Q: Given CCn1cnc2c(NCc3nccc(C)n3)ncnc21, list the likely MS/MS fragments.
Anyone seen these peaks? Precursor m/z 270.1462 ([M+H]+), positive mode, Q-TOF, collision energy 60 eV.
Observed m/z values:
strong (>30%): 108.0435 119.0360 [C5H3N4+] 121.0515 [C5H5N4+] 135.0546 [C5H5N5+] 148.0623 [C6H6N5+]
medium (5-30%): 80.0503 81.0327 92.0248 94.0405 95.0610 [C5H7N2+] 107.0609 [C6H7N2+] 144.0563 171.0665 176.0938 [C8H10N5+] 196.0624 198.0781
weak (<5%): 122.0715 [C6H8N3+] 147.0672 [C7H7N4+] 159.0671 [C8H7N4+] 197.0708
